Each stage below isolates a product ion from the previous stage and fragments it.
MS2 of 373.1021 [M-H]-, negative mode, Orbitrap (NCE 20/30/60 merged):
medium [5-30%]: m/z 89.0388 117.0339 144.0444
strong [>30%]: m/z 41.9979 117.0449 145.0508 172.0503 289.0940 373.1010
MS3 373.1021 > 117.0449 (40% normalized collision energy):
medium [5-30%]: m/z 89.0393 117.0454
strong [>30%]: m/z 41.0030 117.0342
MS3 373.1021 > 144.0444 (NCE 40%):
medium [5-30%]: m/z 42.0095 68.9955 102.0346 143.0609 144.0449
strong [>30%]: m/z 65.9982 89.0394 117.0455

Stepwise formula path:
C17H12F3N6O- -(C10H7F3N4O)-> C7H5N2-
C17H12F3N6O- -(C10H8F3N2O)-> C7H4N4-
1. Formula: C17H13F3N6O
2. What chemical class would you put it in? Azoles / Tetrazoles
3. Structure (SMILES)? O=C(Cn1nnc(-c2ccccc2)n1)NN=Cc1ccccc1C(F)(F)F
